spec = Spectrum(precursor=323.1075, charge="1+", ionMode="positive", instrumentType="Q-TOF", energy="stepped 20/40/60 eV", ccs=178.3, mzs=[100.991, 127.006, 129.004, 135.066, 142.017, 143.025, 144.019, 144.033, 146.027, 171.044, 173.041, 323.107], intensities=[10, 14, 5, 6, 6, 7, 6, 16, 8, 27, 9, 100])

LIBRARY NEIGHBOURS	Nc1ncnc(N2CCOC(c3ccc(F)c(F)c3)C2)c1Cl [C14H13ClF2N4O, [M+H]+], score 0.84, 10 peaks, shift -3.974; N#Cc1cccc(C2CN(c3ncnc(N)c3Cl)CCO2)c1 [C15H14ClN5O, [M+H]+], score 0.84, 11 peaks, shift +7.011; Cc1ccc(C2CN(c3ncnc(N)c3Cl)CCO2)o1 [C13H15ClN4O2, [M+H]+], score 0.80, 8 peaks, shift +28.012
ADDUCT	[M+H]+
FORMULA	C15H16ClFN4O
FRAGMENTS	135.066 C6H7N4+
SMILES	Cc1cc(C2CN(c3ncnc(N)c3Cl)CCO2)ccc1F
